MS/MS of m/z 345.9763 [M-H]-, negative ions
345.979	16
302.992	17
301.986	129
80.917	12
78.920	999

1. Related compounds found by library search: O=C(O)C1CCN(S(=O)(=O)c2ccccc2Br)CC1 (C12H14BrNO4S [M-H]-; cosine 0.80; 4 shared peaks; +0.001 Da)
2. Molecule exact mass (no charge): 346.9827
3. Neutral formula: C12H14BrNO4S
4. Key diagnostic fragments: 78.920 = bromide
5. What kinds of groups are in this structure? carboxylic acid; sulfonamide; benzene ring; aryl bromide
6. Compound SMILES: OC(=O)c1cc(S(=O)(=O)NCC(=C)C)cc(Br)c1C
7. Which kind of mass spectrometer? Bruker timsTOF Pro 2
8. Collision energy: 20/40/60 eV combined
9. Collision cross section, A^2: 168.8
